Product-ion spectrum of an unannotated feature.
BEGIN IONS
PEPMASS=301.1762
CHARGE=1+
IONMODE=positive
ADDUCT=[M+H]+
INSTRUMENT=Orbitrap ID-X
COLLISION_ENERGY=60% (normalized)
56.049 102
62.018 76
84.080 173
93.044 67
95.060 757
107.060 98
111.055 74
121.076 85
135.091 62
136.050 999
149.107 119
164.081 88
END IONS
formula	C15H20N6O
groups	urea; piperidine; pyrazole; pyrimidine
smiles	c1(C)nccc(NC(=O)N2CCC(c3cnn(C)c3)CC2)n1
